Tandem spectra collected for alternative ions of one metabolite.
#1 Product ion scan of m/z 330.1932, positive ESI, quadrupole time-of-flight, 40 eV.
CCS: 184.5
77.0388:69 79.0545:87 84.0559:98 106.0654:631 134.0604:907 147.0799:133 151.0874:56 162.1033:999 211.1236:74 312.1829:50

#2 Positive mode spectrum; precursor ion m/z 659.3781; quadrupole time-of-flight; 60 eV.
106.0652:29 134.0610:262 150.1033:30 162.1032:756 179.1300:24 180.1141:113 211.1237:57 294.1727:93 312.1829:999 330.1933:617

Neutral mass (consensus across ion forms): 329.1859 from 330.1932 as [M+H]+, 329.1854 from 659.3781 as [2M+H]+
formula: C17H23N5O2
fragments: from the [M+H]+ precursor, 162.1033 C9H12N3+, 134.0604 C8H8NO+, 106.0654 C7H8N+, 84.0559 C3H6N3+, 79.0545 C6H7+
smiles: CCc1cncc(C(=O)NCC2CC(c3nncn3C)CC2O)c1
